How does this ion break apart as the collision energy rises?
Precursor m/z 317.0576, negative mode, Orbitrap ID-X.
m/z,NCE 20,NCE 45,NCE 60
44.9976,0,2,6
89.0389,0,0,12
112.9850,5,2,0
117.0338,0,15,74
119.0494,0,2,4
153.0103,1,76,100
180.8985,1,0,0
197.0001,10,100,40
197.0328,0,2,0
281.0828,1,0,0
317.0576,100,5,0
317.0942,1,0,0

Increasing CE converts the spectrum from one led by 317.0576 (C17H14ClO4-) to one led by 153.0103 (C8H6ClO-).
{"adduct": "[M-H]-", "fragments": "197.0001 C9H6ClO3-; 153.0103 C8H6ClO-; 117.0338 C8H5O-; 89.0389 C7H5-", "formula": "C17H15ClO4", "smiles": "O=C(C=Cc1ccc(Cl)c(O)c1)OCCc1cccc(O)c1"}
